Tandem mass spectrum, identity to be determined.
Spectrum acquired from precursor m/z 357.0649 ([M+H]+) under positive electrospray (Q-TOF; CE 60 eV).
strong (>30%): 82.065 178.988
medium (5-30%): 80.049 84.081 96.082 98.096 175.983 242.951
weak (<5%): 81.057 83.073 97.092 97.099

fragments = 242.951 C7H3ClF3O2S+, 98.096 C6H12N+, 96.082 C6H10N+, 84.081 C5H10N+, 83.073 C5H9N+, 82.065 C5H8N+, 81.057 C5H7N+, 80.049 C5H6N+
formula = C13H16ClF3N2O2S
smiles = O=S(=O)(NCC1CCCNC1)c1c(Cl)cccc1C(F)(F)F
